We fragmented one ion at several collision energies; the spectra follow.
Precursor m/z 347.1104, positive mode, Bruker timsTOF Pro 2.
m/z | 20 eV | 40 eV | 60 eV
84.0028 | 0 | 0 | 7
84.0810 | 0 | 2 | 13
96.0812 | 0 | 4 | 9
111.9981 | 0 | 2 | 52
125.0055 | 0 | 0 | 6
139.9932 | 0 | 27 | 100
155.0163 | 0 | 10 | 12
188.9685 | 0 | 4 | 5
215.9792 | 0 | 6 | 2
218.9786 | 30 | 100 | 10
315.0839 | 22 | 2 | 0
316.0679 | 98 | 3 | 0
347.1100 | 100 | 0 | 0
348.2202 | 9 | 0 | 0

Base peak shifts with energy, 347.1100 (C14H23N2O4S2+) first, then 139.9932 (C6H4O2S+) at the top of the ramp.
1. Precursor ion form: [M+H]+
2. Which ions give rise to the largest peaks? 316.0679 C13H18NO4S2+, 315.0839 C13H19N2O3S2+, 218.9786 C7H7O4S2+, 155.0163 C7H7O2S+, 139.9932 C6H4O2S+, 111.9981 C5H4OS+, 84.0810 C5H10N+
3. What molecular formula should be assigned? C14H22N2O4S2
4. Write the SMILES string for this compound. Cc1csc(C(=O)OC)c1S(=O)(=O)N1CCC(CNC)CC1
